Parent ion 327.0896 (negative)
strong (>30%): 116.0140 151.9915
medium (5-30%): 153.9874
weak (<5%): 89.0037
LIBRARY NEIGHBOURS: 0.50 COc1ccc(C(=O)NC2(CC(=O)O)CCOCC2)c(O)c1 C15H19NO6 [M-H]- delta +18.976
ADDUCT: [M-H]-
NEUTRAL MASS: 328.0979
FORMULA: C18H17ClN2O2
PRECURSOR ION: C18H16ClN2O2-
FRAGMENTS: 151.9915 C7H3ClNO-; 116.0140 C7H2NO-; 89.0037 C6HO-
SMILES: Cc1cc(C)c(NC(=O)COc2ccc(C#N)cc2Cl)c(C)c1
INSTRUMENT: Bruker timsTOF Pro 2
COLLISION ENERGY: 60 eV
CCS: 180.6
